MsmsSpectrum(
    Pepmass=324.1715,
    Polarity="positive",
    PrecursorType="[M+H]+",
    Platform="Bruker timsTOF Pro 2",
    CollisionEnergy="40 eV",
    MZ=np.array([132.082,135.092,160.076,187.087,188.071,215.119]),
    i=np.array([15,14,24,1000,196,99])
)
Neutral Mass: 323.1634
Precursor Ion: C19H22N3O2+
Formula: C19H21N3O2
Smiles: CCN(C(=O)c1ccc2c(c1)CCC(=O)N2C)c1cccnc1C
